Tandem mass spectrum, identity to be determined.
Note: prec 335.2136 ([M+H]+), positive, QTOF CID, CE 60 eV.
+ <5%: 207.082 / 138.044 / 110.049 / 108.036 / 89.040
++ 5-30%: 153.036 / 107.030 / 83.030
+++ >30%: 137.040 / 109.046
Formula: C19H27FN2O2
Smiles: CNCC1CCCN(C(=O)c2ccc(F)c(COCC3CC3)c2)C1
Name: [(1-{3-[(cyclopropylmethoxy)methyl]-4-fluorobenzoyl}piperidin-3-yl)methyl](methyl)amine
